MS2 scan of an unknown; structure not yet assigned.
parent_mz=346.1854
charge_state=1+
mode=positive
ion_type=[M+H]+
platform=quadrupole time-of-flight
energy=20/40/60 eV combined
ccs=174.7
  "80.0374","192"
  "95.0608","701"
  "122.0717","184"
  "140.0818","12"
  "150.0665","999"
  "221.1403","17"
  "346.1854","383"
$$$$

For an [M+H]+ ion, the uncharged species has mass 346.1854 - 1.0073 = 345.1781 Da.
10 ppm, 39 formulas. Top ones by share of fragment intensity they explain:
C15H22F3N5O +1.4 ppm, 100%
C11H24N9O2P -2.7 ppm, 100%
C13H27N7S2 +3.4 ppm, 100%
C17H23N5O3 -5.7 ppm, 100%
C12H23N7O5 +6.0 ppm, 100%
Explained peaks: C15H22F3N5O ties C13H27N7S2. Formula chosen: C15H22F3N5O (+1.4 ppm, RDBE 6).
Fragments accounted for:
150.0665 C7H8N3O+, loss of C8H15F3N2
122.0717 C6H8N3+, loss of C9H15F3N2O
80.0374 C4H4N2+, loss of C11H19F3N3O
Best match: N,N-dimethyl-5-[6-methyl-4-(2,2,2-trifluoroethyl)-1,4-diazepane-1-carbonyl]pyrazin-2-amine (C15H22F3N5O), SMILES CC1CN(CC(F)(F)F)CCN(C(=O)c2cnc(N(C)C)cn2)C1
